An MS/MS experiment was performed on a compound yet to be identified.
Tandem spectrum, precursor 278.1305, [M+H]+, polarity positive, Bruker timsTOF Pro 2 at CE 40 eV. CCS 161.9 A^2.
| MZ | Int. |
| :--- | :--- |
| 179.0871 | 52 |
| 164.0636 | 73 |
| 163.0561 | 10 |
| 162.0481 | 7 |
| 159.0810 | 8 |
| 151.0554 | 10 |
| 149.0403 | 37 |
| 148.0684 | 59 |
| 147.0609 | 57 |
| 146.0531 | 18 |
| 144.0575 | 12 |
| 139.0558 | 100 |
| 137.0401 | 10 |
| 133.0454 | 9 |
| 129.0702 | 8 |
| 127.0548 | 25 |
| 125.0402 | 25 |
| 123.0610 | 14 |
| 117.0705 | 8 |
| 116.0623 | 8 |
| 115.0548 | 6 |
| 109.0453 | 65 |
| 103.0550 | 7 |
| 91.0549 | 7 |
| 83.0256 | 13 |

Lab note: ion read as [M+H]+, so M = 278.1305 - 1.0073 = 277.1232 Da.
My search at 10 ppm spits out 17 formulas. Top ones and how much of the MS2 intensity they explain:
C14H16FN3O2 +2.1 ppm, 100%
C11H17F2N3O3 -2.1 ppm, 62%
C12H21FNO3P -3.9 ppm, 53%
C7H13F2N9O +7.6 ppm, 97%
Final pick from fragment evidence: C14H16FN3O2, at +2.1 ppm, RDBE 8.
Main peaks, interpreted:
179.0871 C11H12FO+, loss of C3H5N3O
149.0403 C9H6FO+, loss of C5H11N3O
148.0684 C10H9F+, loss of C4H8N3O2
147.0609 C10H8F+, loss of C4H9N3O2
146.0531 C10H7F+, loss of C4H10N3O2
139.0558 C8H8FO+, loss of C6H9N3O
127.0548 C10H7+, loss of C4H10FN3O2
125.0402 C7H6FO+, loss of C7H11N3O
109.0453 C7H6F+, loss of C7H11N3O2; fluorobenzyl
Our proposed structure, COc1ccc(C2CCCN2c2nnc(C)o2)cc1F, matches the formula C14H16FN3O2.
